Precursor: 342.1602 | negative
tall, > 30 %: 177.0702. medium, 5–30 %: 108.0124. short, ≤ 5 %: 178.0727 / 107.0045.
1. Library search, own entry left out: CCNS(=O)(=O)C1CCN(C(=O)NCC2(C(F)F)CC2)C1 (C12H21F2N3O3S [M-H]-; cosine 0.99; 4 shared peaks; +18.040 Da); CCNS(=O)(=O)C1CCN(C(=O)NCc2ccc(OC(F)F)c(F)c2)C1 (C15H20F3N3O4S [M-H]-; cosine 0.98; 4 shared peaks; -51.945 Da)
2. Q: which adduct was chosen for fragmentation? [M-H]-
3. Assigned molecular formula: C14H25N5O3S
4. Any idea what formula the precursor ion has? C14H24N5O3S-
5. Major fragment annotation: 177.0702 C6H13N2O2S-, 108.0124 C2H6NO2S-
6. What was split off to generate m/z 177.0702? C8H11N3O
7. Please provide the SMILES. CCNS(=O)(=O)C1CCN(C(=O)Nc2cnn(C(C)(C)C)c2)C1
8. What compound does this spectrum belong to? N-(1-tert-butyl-1H-pyrazol-4-yl)-3-(ethylsulfamoyl)pyrrolidine-1-carboxamide
9. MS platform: Bruker timsTOF Pro 2
10. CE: stepped 20/40/60 eV
11. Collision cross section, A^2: 197.0
